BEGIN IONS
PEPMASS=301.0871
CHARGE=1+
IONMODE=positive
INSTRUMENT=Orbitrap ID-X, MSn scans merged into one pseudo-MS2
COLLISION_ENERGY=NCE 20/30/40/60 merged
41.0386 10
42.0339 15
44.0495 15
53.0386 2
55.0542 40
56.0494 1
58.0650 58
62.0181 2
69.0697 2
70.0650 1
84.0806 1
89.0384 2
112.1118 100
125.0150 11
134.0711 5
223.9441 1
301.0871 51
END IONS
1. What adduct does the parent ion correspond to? [M+H]+
2. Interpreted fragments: 112.1118 C7H14N+, 58.0650 C3H8N+, 55.0542 C4H7+, 44.0495 C2H6N+, 42.0339 C2H4N+
3. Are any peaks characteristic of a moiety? 125.0150 = chlorobenzyl
4. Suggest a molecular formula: C14H18Cl2N2O
5. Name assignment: 2-(azepan-1-yl)-N-(2,5-dichlorophenyl)acetamide
6. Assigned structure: O=C(CN1CCCCCC1)Nc1cc(Cl)ccc1Cl
